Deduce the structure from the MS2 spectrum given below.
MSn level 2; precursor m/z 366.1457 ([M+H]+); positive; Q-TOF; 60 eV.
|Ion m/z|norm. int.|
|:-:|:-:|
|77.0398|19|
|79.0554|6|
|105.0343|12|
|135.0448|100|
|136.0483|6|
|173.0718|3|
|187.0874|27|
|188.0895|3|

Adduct [M+H]+ -> M = 366.1457 - 1.0073 = 365.1384 Da
Against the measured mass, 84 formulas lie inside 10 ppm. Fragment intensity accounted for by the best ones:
C13H19N9O2S +0.5 ppm, 100%
C17H20FN3O5 -0.8 ppm, 100%
C20H19N3O4 +2.4 ppm, 100%
Tied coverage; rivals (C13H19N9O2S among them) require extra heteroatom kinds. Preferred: C20H19N3O4, +2.4 ppm, RDBE 13.
My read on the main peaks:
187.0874 C11H11N2O+, loss of C9H9NO3
135.0448 C8H7O2+, loss of C12H13N3O2; methylenedioxybenzyl or methoxybenzoyl
105.0343 C7H5O+, loss of C13H15N3O3
79.0554 C6H7+, loss of C14H13N3O4
77.0398 C6H5+, loss of C14H15N3O4; phenyl
Fragments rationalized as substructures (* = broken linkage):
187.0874 *CCCc1nc2ccccc2c(=O)[nH]1
135.0448 *Cc1ccc2c(c1)OCO2
Formula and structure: C20H19N3O4; O=C(CCCc1nc2ccccc2c(=O)[nH]1)NCc1ccc2c(c1)OCO2
